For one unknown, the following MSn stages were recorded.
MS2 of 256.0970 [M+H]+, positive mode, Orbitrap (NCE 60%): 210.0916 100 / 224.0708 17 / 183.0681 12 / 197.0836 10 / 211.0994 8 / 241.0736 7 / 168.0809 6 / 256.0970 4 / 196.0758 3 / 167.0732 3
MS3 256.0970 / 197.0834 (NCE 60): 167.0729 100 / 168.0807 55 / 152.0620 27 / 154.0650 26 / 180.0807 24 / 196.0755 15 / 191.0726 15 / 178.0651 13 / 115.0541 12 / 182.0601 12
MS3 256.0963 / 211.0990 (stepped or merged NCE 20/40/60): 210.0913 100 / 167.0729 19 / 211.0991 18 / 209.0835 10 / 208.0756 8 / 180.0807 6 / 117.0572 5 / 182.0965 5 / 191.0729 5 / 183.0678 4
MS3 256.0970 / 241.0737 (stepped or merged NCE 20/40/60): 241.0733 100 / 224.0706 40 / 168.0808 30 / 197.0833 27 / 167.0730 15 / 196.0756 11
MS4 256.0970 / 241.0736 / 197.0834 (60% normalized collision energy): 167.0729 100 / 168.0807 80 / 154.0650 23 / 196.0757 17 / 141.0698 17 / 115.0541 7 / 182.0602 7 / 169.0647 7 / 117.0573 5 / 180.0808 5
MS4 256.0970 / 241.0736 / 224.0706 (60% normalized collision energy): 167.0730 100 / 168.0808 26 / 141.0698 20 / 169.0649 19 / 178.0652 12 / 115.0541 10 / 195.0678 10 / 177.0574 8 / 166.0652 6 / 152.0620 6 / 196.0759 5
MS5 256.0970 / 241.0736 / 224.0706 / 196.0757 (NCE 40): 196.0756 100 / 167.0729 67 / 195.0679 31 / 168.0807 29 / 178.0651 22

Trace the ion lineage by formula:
C15H14NO3+, minus C2H3O2 gives C13H11NO+
C15H14NO3+, minus CHO2 gives C14H13NO+
C15H14NO3+, minus CH3 gives C14H11NO3+, minus CO2 gives C13H11NO+
C15H14NO3+, minus CH3 gives C14H11NO3+, minus HO gives C14H10NO2+, minus CO gives C13H10NO+
Question: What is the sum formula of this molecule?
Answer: C15H13NO3
Question: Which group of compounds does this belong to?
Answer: Organoheterocyclic compounds > Benzopyrans > 1-benzopyrans
Question: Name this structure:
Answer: pranoprofen
Question: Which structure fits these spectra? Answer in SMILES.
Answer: c1ccnc2c1Cc1cc(C(C)C(=O)O)ccc1O2
